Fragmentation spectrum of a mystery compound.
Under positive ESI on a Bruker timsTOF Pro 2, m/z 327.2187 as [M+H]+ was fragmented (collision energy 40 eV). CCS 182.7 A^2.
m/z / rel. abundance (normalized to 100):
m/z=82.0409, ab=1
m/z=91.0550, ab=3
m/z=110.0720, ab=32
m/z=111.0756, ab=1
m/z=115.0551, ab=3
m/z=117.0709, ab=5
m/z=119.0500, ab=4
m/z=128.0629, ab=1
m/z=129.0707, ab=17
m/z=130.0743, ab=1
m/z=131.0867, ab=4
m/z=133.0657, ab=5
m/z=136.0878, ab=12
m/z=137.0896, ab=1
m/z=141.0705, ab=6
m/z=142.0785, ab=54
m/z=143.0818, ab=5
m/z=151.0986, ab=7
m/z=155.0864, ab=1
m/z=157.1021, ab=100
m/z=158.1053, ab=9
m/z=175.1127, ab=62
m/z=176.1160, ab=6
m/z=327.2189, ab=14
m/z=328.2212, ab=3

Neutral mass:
326.2107
Can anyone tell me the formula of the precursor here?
C19H27N4O+
Peak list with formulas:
175.1127 C12H15O+, 157.1021 C12H13+, 142.0785 C11H10+
State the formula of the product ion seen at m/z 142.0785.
C11H10+
Neutral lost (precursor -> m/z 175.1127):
C7H12N4
Key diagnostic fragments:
91.0550 = benzyl/tropylium
Based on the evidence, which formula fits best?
C19H26N4O
Calculate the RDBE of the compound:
9
List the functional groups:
amide, benzene ring
Structure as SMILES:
CC(NC(=O)c1ccccc1CC(C)(C)C)c1nnc2n1CCC2
Which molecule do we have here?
2-(2,2-dimethylpropyl)-N-(1-{5H,6H,7H-pyrrolo[2,1-c][1,2,4]triazol-3-yl}ethyl)benzamide
